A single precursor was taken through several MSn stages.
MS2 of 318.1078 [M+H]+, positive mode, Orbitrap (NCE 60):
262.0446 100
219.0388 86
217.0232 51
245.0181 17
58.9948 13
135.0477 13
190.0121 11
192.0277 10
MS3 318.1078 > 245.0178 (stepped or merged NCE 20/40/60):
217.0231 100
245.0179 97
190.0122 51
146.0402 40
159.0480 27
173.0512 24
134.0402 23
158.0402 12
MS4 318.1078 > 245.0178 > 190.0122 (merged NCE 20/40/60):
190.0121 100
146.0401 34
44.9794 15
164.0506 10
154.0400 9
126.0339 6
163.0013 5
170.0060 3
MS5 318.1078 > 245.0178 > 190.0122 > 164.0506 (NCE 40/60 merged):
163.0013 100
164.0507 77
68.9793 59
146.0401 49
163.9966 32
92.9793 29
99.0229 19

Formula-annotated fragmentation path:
C16H17FN3OS+ -(C4H11N)-> C12H6FN2OS+ -(C2HNO)-> C10H5FNS+
FORMULA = C16H16FN3OS
SMILES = CC(C)(C)NC(=O)c1csc2nc(-c3ccc(F)cc3)cn12
